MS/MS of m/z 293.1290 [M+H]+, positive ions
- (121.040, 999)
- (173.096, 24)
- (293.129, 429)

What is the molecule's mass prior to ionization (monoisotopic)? 292.1212. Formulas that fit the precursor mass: C12H22Cl2N4 (-1.5 ppm), C18H16N2O2 (+1.9 ppm), C10H17F5N2O2 (+2.4 ppm), C12H18F2N2O4 (-6.0 ppm), C12H21ClN2O4 (+9.4 ppm); 31 CHNOPSFCl formulas within 10 ppm. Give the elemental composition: C18H16N2O2. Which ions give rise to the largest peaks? 121.040 C6H5N2O+. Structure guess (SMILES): O=C(Cc1coc2cc3c(cc12)CCC3)Nc1cccnc1. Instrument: Bruker timsTOF Pro 2. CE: 20 eV. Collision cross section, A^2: 177.0.
